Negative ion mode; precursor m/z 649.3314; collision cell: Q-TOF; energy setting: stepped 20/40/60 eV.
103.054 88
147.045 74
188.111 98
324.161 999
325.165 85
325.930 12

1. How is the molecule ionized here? [2M-H]-
2. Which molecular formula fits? C20H23NO3
3. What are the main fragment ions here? 324.161 C20H22NO3-; 147.045 C9H7O2-; 103.054 C8H7-
4. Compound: (2R)-2-[(7-methoxy-1,2,3,4-tetrahydronaphthalen-2-yl)amino]-3-phenylpropanoic acid
5. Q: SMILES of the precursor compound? c1ccccc1CC(NC1CCc2ccc(OC)cc2C1)C(=O)O
